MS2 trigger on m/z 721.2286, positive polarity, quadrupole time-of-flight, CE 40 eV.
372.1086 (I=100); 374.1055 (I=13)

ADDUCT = [2M+Na]+
FORMULA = C17H20ClN3O3
